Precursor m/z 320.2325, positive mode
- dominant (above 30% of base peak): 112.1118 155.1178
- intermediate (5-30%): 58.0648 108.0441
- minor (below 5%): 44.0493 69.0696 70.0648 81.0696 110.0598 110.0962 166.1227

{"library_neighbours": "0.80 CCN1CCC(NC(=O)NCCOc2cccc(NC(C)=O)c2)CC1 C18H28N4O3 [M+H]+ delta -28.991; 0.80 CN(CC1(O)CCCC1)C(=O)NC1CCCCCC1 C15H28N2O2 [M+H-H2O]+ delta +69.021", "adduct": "[M+H]+", "formula": "C18H29N3O2", "fragments": "155.1178 C8H15N2O+; 112.1118 C7H14N+; 110.0962 C7H12N+; 110.0598 C6H8NO+; 108.0441 C6H6NO+; 70.0648 C4H8N+; 69.0696 C5H9+; 58.0648 C3H8N+", "rdbe": "6", "smiles": "CCCCOc1ccc(NC(=O)NCC2CCN(C)CC2)cc1", "instrument": "Orbitrap ID-X", "collision_energy": "NCE 60"}
